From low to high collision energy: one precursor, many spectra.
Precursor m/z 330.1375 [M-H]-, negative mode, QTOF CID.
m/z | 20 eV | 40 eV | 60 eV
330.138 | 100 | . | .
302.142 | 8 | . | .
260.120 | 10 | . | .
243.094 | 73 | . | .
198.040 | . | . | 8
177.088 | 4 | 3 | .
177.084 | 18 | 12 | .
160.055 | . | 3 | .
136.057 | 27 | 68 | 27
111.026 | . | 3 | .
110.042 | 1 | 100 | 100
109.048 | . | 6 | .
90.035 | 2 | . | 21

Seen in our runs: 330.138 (C16H17FN5O2-) tops the low-energy scan, 110.042 (C6H5FN-) tops the high-energy scan.
Q: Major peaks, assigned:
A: 136.057 C8H7FN-; 110.042 C6H5FN-; 90.035 C6H4N-
Q: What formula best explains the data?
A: C16H18FN5O2
Q: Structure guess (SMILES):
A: CC(=O)NCc1cn(C2CCCN(c3cccc(F)c3)C2=O)nn1
